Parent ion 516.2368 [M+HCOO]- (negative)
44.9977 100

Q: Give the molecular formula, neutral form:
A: C26H29N7O2
Q: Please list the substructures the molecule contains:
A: amide; benzene ring; pyridine; piperazine
Q: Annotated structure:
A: Cc1cc(C)cc(-n2ccn3c(CCCC(=O)N4CCN(c5ccccn5)CC4)nnc3c2=O)c1
Q: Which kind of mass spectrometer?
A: Orbitrap ID-X
Q: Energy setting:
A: NCE 15
